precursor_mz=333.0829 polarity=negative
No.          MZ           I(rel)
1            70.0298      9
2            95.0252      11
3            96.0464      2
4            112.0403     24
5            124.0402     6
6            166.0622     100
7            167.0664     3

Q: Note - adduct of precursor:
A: [M-H]-
Q: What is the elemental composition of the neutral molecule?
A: C15H15FN4O2S
Q: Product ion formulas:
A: 124.0402 C6H6NO2-, 112.0403 C5H6NO2-, 95.0252 C4H3N2O-, 70.0298 C3H4NO-
Q: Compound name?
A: N-{5-[(4-fluorophenyl)methyl]-1,3,4-thiadiazol-2-yl}-6-oxopiperidine-3-carboxamide
Q: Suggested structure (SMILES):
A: O=C1CCC(C(=O)Nc2nnc(Cc3ccc(F)cc3)s2)CN1
Q: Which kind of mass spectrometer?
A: Bruker timsTOF Pro 2
Q: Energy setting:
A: 60 eV
Q: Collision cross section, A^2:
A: 184.0
